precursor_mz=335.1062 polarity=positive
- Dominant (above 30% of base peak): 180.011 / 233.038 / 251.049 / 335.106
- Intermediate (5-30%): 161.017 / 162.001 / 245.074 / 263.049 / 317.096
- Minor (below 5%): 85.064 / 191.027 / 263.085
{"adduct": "[M+H]+", "formula": "C16H18N2O4S", "fragments": "317.096 C16H17N2O3S+, 263.049 C12H11N2O3S+, 251.049 C11H11N2O3S+, 245.074 C13H13N2OS+, 233.038 C11H9N2O2S+, 191.027 C9H7N2OS+, 162.001 C8H4NOS+, 161.017 C8H5N2S+", "neutral_losses": "H2O (water) to 317.096", "smiles": "c1cc(C(=O)N(CCC(=O)O)C2CCOCC2)c2ncsc2c1", "instrument": "Orbitrap ID-X", "collision_energy": "NCE 15%"}
